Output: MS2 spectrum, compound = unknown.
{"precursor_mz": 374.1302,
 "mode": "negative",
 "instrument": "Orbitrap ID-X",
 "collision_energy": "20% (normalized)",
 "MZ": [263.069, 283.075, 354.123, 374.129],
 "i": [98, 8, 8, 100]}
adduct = [M-H]-
formula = C22H18FN3O2
smiles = C(Oc1ccc2c(Nc3cc(O)c(C)cc3F)ncnc2c1)c1ccccc1
